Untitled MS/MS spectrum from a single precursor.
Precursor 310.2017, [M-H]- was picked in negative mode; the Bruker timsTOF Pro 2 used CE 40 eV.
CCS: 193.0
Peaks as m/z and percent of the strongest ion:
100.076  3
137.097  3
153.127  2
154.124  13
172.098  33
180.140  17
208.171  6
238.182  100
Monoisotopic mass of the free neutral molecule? 311.2097. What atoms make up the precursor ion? C17H28NO4-. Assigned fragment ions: 238.182 C14H24NO2-; 208.171 C13H22NO-; 180.140 C11H18NO-; 172.098 C8H14NO3-; 154.124 C9H16NO-. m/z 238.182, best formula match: C14H24NO2-. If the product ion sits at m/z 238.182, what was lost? C3H4O2. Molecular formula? C17H29NO4. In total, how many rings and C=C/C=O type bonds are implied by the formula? 4. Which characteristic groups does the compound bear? carboxylic acid; amide. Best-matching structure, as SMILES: CC1CCCC(CC(=O)N(CCC(=O)O)C2CCOCC2)C1.
